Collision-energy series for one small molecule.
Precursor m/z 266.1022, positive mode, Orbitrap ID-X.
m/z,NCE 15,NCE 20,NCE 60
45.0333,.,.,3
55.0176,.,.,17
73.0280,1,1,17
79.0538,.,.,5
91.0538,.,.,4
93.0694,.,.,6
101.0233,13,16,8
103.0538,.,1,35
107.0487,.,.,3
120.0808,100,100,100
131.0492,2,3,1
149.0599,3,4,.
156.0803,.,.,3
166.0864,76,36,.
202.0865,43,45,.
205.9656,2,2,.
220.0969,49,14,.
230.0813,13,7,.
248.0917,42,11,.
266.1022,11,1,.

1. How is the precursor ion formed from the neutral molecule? [M+H]+
2. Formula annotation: C13H15NO5
3. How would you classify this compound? Amino acids, peptides, and analogues
4. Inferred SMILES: O=C(O)CCC(=O)NC(Cc1ccccc1)C(=O)O
5. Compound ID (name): Succinic acid L-phenylalanine
